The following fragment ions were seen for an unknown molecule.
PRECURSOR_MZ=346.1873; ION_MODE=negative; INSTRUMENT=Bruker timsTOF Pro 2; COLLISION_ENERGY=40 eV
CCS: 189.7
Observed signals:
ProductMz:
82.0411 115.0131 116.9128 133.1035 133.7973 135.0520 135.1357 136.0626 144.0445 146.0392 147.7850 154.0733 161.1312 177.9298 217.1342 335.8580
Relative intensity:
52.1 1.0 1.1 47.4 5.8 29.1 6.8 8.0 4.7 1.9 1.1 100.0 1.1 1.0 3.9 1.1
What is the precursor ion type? [M+HCOO]-. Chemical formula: C16H23N5O. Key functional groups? urea, benzene ring. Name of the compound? 3-[(1-methyl-1H-1,2,4-triazol-5-yl)methyl]-1-[2-(2,4,6-trimethylphenyl)ethyl]urea. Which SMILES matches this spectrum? Cc1cc(C)c(CCNC(=O)NCc2ncnn2C)c(C)c1.
